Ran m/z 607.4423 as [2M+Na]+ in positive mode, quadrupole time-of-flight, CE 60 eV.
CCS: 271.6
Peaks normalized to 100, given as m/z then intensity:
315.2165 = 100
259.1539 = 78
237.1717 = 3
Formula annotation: C16H28N4O. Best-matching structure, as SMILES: CC1(CNC(=O)c2ncn(C(C)(C)C)n2)CCCCCC1.
